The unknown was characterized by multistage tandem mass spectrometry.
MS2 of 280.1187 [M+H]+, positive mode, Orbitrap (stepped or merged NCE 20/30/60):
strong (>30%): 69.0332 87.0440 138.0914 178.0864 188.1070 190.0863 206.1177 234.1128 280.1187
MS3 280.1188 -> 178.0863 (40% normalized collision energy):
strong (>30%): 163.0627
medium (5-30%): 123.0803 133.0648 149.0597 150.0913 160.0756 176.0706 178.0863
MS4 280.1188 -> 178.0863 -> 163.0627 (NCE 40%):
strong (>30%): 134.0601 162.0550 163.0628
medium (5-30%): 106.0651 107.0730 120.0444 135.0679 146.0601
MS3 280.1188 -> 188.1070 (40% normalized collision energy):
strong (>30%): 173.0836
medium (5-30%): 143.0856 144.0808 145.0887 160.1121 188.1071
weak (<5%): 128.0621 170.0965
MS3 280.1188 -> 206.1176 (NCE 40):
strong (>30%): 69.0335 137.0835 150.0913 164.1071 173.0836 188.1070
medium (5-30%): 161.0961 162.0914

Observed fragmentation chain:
C14H18NO5+ -(C4H6O3)-> C10H12NO2+ -(CH3)-> C9H9NO2+
C14H18NO5+ -(C2H4O4)-> C12H14NO+
C14H18NO5+ -(C2H2O3)-> C12H16NO2+
- Candidate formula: C14H17NO5
- Putative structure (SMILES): Cc1c(NC(=O)C2CCC(C(=O)O)O2)ccc(C)c1O
